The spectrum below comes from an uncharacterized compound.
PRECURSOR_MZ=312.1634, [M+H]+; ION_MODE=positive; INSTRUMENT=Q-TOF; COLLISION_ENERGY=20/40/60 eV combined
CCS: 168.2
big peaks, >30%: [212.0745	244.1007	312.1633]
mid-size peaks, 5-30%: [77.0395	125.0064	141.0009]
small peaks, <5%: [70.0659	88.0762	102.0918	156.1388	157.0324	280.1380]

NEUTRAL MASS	311.1555
PRECURSOR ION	C16H26NO3S+
FRAGMENTS	280.1380 C15H22NO2S+; 244.1007 C11H18NO3S+; 212.0745 C10H14NO2S+; 141.0009 C6H5O2S+; 125.0064 C6H5OS+; 102.0918 C5H12NO+; 77.0395 C6H5+
NEUTRAL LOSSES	CH4O (methanol) to 280.1380
DIAGNOSTIC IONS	77.0395 = phenyl
FORMULA	C16H25NO3S
RDBE	5
GROUPS	methoxy; tertiary amine; benzene ring
SMILES	COCCN(CCS(=O)(=O)c1ccccc1)C1CCCC1
